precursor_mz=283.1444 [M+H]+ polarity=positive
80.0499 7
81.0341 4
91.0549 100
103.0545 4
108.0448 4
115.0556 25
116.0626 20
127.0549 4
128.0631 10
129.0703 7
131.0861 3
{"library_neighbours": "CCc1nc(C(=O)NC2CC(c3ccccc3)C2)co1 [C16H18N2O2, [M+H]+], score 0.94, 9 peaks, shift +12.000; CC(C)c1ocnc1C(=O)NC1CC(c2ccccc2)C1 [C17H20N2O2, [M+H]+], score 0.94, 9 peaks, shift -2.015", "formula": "C17H18N2O2", "smiles": "C1CC1c1ncoc1C(=O)NCC1CC1c1ccccc1", "instrument": "Bruker timsTOF Pro 2", "collision_energy": "60 eV", "ccs": "163.5"}
